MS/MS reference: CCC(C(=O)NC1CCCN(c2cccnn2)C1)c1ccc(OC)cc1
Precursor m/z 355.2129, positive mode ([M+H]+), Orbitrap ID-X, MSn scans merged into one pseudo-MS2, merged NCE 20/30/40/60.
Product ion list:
51.0229 4%, 52.0181 8%, 54.0338 4%, 65.0385 9%, 77.0385 6%, 78.0464 24%, 80.0494 4%, 81.0447 7%, 82.0651 3%, 91.0542 22%, 95.0491 6%, 107.0603 4%, 108.0556 25%, 120.0556 17%, 121.0647 57%, 134.0713 29%, 149.0960 15%, 162.1026 100%, 179.1292 72%, 355.2129 3%
